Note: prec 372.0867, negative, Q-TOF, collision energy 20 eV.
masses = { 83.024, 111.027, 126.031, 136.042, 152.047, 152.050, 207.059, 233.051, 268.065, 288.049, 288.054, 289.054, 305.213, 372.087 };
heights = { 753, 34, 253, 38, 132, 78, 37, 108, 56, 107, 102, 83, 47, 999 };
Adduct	[M-H]-
Neutral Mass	373.0942
Formula	C17H16ClN5O3
Fragments	288.054 C14H11ClN3O2-, 152.047 C6H6N3O2-, 126.031 C4H4N3O2-, 83.024 C3H3N2O-
Smiles	c1conc1NC(=O)N1CCCC(c2nc(-c3ccc(Cl)cc3)no2)C1
